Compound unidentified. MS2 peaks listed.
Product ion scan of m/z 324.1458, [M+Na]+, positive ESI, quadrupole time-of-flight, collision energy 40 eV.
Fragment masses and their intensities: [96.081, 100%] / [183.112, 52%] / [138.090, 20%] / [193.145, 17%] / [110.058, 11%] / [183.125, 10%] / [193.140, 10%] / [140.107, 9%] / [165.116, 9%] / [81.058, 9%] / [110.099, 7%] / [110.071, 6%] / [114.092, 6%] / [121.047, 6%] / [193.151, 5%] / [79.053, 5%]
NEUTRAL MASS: 301.1572
FRAGMENTS: 193.145 C10H17N4+; 121.047 C3H6N4Na+; 110.071 C5H8N3+; 96.081 C6H10N+; 81.058 C5H7N+; 79.053 C6H7+
FORMULA: C12H23N5O2S
RDBE: 4
SMILES: CCn1ncnc1CN1CCCC(S(=O)(=O)N(C)C)C1
